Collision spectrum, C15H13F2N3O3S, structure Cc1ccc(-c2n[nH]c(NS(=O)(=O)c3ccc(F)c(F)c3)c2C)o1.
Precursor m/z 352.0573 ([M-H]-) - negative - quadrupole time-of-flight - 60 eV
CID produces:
73.0091	7
93.0153	29
113.0211	100	C6H3F2-
176.9824	3	C6H3F2O2S-
